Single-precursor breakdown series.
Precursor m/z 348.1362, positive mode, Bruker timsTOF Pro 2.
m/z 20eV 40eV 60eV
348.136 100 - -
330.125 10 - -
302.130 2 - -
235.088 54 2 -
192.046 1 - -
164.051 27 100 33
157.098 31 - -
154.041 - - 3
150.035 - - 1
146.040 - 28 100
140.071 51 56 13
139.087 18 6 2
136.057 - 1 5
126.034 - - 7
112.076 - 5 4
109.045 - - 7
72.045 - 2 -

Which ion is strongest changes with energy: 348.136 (C17H19FN3O4+) at the low end, 146.040 (C9H5FN+) at the high end.
1. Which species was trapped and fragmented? [M+H]+
2. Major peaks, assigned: 330.125 C17H17FN3O3+, 235.088 C12H12FN2O2+, 164.051 C9H7FNO+, 157.098 C7H13N2O2+, 146.040 C9H5FN+, 140.071 C7H10NO2+, 139.087 C7H11N2O+
3. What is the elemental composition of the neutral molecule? C17H18FN3O4
4. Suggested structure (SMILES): O=C1CC(C(=O)NCCN2C(=O)CCCC2=O)c2ccc(F)cc2N1
